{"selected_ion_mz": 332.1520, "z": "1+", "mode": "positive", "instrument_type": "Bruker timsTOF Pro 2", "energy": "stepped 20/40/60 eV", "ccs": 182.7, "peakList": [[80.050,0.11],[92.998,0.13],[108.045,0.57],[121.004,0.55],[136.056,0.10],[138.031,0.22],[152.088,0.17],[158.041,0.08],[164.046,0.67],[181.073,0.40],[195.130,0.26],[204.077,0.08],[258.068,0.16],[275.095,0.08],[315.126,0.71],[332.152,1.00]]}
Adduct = [M+H]+
Formula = C16H18FN5O2
Smiles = CC1CN(c2cccc(F)c2)CCN1C(=O)c1cc(C(N)=O)[nH]n1
